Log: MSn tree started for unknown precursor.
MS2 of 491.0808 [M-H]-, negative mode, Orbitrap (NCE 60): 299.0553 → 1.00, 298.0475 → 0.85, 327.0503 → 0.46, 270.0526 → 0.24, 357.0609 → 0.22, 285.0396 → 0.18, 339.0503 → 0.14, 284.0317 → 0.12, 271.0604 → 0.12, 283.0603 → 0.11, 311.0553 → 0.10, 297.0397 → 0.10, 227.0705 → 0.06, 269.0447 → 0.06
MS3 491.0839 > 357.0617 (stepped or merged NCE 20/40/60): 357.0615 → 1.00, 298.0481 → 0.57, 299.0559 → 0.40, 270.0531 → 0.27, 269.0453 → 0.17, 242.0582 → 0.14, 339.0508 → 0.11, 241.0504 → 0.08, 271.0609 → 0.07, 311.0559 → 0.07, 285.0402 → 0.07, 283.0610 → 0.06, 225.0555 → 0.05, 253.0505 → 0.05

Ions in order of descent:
C22H19O13- -(C4H6O5)-> C18H13O8-
1. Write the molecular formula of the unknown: C22H20O13
2. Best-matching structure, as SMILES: c1(O)c2c(c(O)c(O)c1C1OC(CO)C(O)C(O)C1O)C(=O)c1cc(O)c(C(=O)O)c(C)c1C2=O
3. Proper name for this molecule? Carminic acid
